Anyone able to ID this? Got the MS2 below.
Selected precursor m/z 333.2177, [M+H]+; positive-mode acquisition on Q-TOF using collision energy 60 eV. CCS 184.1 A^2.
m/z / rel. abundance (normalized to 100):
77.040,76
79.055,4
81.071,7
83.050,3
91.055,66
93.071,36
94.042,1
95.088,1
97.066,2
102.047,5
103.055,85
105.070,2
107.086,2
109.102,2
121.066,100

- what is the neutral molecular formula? C19H28N2O3
- Can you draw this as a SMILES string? CC(NC(=O)N1CC2(CCOCC2)C1C(C)C)c1cccc(O)c1
